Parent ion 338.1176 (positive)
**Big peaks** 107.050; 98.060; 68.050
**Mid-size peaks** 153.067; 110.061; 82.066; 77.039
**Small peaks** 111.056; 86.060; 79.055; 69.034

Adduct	[M+H]+
Formula	C15H19N3O4S
Rdbe	8
Name	3-[(3,5-dimethyl-1,2-oxazol-4-yl)methyl]-1-[(4-methanesulfonylphenyl)methyl]urea
Smiles	c1cc(S(C)(=O)=O)ccc1CNC(=O)NCc1c(C)noc1C
Instrument	Bruker timsTOF Pro 2
Collision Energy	60 eV
Ccs	163.8
